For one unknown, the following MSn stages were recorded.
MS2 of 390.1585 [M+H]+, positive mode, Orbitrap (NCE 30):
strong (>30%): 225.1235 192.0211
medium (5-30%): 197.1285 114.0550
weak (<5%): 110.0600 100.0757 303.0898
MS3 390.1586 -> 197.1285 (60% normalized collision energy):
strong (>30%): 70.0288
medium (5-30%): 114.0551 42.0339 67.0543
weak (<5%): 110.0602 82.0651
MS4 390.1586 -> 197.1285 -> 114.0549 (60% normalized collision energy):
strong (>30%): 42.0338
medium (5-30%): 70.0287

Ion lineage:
C20H25ClN3O3+ -(C10H8ClNO)-> C10H17N2O2+ -(C5H9N)-> C5H8NO2+
FORMULA: C20H24ClN3O3
SMILES: Cn1c(C(=O)N2CCCC(C(=O)N3CCOCC3)C2)c(Cl)c2ccccc21
